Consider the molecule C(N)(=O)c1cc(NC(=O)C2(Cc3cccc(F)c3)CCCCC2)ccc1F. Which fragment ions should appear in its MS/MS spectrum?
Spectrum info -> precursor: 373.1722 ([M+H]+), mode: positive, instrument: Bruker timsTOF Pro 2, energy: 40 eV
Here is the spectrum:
[69.070,2%] "C5H9+";[81.070,7%] "C6H9+";[95.086,10%] "C7H11+";[103.055,2%] "C8H7+";[109.045,100%] "C7H6F+";[112.056,10%] "C6H7FN+";[123.061,34%];[135.061,10%];[138.036,5%];[149.077,4%];[154.055,9%];[155.062,14%];[191.124,5%];[219.106,6%];[246.092,2%] "C14H13FNO2+";[247.100,3%] "C14H14FNO2+";[263.120,2%] "C14H16FN2O2+";[264.128,3%] "C14H17FN2O2+";[356.146,25%] "C21H20F2NO2+"
CCS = 185.8
